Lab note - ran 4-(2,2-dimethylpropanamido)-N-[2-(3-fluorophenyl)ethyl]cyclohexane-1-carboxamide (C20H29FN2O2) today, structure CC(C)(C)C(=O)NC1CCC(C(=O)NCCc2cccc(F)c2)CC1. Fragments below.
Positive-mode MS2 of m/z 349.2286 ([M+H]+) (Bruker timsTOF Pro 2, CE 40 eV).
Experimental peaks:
81.070 181 C6H9+
83.085 40 C6H11+
102.092 97 C5H12NO+
103.055 89 C8H7+
109.065 22 C7H9O+
123.061 672 C8H8F+
126.092 999 C7H12NO+
140.088 119 C8H11FN+
166.067 74 C9H9FNO+
182.154 74 C11H20NO+
247.161 265 C15H20FN2+
248.145 131 C15H19FNO+
